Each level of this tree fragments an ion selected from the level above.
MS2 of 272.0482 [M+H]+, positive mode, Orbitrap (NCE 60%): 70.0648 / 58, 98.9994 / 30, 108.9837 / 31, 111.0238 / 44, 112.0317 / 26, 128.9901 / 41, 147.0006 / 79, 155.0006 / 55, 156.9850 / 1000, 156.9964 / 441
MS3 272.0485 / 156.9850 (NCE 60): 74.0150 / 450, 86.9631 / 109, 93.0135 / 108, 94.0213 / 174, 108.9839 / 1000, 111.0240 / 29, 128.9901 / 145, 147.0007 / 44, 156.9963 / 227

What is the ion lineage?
C12H12ClFNO3+, minus C5H9NO2 gives C7H3ClFO+
1. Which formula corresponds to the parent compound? C12H11ClFNO3
2. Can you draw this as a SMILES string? O=C(O)C1CCCN1C(=O)c1cccc(F)c1Cl
3. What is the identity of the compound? (2R)-1-(2-chloro-3-fluorobenzoyl)pyrrolidine-2-carboxylic acid
